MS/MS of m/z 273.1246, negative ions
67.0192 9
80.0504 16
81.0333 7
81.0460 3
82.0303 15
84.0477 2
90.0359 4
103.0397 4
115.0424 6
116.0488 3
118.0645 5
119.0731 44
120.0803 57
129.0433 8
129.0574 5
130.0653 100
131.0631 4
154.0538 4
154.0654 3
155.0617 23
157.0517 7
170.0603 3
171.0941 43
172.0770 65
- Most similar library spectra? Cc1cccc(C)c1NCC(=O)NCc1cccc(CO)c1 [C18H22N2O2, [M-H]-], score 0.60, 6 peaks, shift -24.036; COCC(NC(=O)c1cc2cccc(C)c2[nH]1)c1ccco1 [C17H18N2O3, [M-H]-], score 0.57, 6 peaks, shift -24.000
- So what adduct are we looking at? [M-H]-
- Molecular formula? C15H18N2O3
- Annotate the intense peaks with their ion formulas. 130.0653 C9H8N-; 120.0803 C8H10N-; 80.0504 C5H6N-
- Tentative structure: Cc1ccc(NCc2c(C)noc2C)c(C)c1C(=O)O
- Instrument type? Bruker timsTOF Pro 2
- Which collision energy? 60 eV
- CCS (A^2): 171.2
